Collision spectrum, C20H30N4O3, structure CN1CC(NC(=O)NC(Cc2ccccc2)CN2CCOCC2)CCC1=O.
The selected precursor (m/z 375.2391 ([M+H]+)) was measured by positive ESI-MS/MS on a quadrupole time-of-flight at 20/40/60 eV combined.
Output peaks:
84.081 (7)
91.054 (46)
100.076 (22)
112.076 (25)
117.070 (18)
134.097 (10)
155.082 (6)
204.139 (43)
221.166 (32)
247.145 (43)
288.171 (27)
375.240 (100)
